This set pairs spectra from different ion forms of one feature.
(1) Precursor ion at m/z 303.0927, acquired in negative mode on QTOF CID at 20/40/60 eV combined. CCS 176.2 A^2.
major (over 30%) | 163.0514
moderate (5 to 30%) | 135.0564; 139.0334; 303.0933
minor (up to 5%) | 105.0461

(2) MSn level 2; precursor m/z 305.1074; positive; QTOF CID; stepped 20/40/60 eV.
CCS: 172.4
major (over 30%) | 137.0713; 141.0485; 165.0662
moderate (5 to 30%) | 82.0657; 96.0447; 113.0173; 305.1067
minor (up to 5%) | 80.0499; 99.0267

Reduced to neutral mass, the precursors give 304.1000 from 303.0927 as [M-H]-, 304.1001 from 305.1074 as [M+H]+.
1. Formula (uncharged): C14H16N4O2S
2. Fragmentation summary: from the [M-H]- precursor, 163.0514 C8H7N2O2-, 139.0334 C6H7N2S-, 135.0564 C7H7N2O-, 105.0461 C6H5N2-
3. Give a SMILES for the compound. Cc1nc(C)c(CC(=O)Nc2nc(C3CC3)cs2)c(=O)[nH]1
